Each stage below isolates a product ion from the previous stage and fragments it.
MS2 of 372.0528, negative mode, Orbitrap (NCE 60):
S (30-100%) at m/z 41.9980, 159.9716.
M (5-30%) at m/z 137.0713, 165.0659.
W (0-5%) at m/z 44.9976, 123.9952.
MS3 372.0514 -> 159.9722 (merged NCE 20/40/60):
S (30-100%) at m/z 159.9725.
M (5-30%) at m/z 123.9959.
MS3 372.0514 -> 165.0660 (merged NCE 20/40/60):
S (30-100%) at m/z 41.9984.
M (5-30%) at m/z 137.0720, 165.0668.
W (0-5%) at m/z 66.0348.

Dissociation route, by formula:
C15H16Cl2N3O4- -(C9H12N2O4)-> C6H4Cl2N-
C15H16Cl2N3O4- -(C7H7Cl2NO2)-> C8H9N2O2-
ADDUCT: [M+HCOO]-
FORMULA: C14H15Cl2N3O2
SMILES: Cn1cccc1C(O)CNC(=O)Nc1ccc(Cl)c(Cl)c1
